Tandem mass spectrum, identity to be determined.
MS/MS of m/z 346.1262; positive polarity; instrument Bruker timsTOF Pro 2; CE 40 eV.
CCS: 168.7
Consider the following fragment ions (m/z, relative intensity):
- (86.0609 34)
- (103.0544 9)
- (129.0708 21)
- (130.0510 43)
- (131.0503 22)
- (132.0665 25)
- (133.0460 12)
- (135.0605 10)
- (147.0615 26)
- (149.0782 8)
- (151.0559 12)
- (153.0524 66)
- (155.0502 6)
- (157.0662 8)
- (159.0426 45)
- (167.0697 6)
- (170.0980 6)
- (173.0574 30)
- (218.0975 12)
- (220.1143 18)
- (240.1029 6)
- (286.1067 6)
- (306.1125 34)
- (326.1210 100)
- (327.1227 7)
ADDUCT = [M+H]+
FORMULA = C16H18F3NO4
NAME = 4-{3-[2-(trifluoromethyl)phenyl]butanoyl}morpholine-2-carboxylic acid
SMILES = CC(CC(=O)N1CCOC(C(=O)O)C1)c1ccccc1C(F)(F)F
